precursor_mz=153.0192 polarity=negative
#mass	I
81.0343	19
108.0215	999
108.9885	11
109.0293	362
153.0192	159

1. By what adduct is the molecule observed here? [M-H]-
2. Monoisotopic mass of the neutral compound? 154.0266
3. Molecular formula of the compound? C7H6O4
4. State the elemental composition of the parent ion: C7H5O4-
5. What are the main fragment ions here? 109.0293 C6H5O2-; 108.0215 C6H4O2-
6. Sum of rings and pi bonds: 5
7. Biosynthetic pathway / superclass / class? Shikimates and Phenylpropanoids; Phenolic acids (C6-C1); Simple phenolic acids
8. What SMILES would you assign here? Oc1ccc(O)cc1C(=O)O
9. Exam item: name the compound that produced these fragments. 2,5-DIHYDROXYBENZOIC ACID
10. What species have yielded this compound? Salvia officinalis, Vitis vinifera, among others
11. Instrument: Orbitrap ID-X, MSn scans merged into one pseudo-MS2
12. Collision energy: NCE 20/30/40/60 merged
